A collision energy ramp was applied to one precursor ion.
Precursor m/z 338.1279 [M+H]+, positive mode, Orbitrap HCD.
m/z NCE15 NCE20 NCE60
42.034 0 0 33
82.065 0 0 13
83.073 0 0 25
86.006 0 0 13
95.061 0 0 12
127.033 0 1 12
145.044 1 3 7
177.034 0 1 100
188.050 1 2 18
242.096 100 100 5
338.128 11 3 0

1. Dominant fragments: 242.096 C10H16N3O2S+; 95.061 C5H7N2+; 86.006 C3H4NS+; 83.073 C5H9N+; 82.065 C5H8N+; 42.034 C2H4N+
2. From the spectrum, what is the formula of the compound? C14H19N5O3S
3. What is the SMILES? c1(C)nc(S(=O)(=O)N2CCCC(Oc3ncccn3)C2)cn1C
